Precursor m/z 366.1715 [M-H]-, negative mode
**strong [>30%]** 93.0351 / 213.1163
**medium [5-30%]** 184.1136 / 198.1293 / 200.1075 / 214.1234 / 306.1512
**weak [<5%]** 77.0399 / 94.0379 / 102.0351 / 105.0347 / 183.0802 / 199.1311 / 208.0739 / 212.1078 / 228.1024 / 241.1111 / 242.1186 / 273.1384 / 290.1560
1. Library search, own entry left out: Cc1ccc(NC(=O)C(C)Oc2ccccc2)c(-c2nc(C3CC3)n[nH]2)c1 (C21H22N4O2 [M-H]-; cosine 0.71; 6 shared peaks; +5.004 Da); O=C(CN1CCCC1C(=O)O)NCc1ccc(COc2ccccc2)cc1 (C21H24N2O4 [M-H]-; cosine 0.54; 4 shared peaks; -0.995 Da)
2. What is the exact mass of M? 367.1784
3. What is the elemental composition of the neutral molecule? C22H25NO4
4. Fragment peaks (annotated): 213.1163 C14H15NO-, 184.1136 C13H14N-, 93.0351 C6H5O-
5. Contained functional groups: ester; amide; methoxy; benzene ring
6. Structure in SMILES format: O=C(OC)C1(NC(=O)c2ccc(COc3ccccc3)cc2)CCCCC1
7. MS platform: Bruker timsTOF Pro 2
8. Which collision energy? 40 eV
9. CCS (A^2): 201.2
